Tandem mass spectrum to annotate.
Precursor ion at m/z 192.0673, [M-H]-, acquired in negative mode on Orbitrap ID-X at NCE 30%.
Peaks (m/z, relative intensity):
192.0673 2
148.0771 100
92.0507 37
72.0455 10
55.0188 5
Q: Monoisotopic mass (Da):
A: 193.0739
Q: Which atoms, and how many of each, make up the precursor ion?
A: C10H10NO3-
Q: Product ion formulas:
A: 148.0771 C9H10NO-, 92.0507 C6H6N-, 72.0455 C3H6NO-
Q: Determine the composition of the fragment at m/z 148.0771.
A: C9H10NO-
Q: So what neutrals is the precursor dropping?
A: CO2 (carbon dioxide) to 148.0771
Q: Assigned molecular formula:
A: C10H11NO3
Q: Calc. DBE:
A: 6
Q: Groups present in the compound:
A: carboxylic acid; amide; benzene ring
Q: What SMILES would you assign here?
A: CCC(=O)Nc1cccc(C(=O)O)c1
